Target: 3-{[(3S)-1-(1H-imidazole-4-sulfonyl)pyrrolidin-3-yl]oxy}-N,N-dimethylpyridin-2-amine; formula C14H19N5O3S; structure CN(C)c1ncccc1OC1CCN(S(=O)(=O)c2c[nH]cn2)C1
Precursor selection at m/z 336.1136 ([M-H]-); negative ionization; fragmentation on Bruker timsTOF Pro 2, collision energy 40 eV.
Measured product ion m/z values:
# STRONG
137.072
# MEDIUM
82.018,122.048,129.985
# WEAK
198.035
CCS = 178.1
